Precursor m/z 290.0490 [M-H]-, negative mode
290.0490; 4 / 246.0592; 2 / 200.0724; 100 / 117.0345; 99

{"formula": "C14H13NO4S", "smiles": "O=C(NC1(C(=O)O)CCSC1)c1cc2ccccc2o1", "instrument": "Bruker timsTOF Pro 2", "collision_energy": "stepped 20/40/60 eV", "ccs": "180.8"}
